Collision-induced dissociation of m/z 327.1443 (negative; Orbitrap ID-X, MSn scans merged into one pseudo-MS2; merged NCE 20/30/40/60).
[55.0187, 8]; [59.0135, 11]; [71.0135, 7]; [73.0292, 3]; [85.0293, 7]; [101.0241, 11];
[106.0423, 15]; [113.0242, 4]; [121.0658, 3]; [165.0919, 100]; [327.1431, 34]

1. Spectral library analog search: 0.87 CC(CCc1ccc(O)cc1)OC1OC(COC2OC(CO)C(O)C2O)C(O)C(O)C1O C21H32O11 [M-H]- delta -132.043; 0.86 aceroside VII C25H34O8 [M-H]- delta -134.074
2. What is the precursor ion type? [M-H]-
3. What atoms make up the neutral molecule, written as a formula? C16H24O7
4. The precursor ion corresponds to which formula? C16H23O7-
5. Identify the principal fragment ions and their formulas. 165.0919 C10H13O2-, 106.0423 C7H6O-, 101.0241 C4H5O3-, 59.0135 C2H3O2-, 55.0187 C3H3O-
6. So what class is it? Organic oxygen compounds > Organooxygen compounds > Carbohydrates and carbohydrate conjugates
7. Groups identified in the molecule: alcohol; glycoside; benzene ring
8. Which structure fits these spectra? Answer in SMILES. CC(O)CCc1ccc(OC2OC(CO)C(O)C(O)C2O)cc1
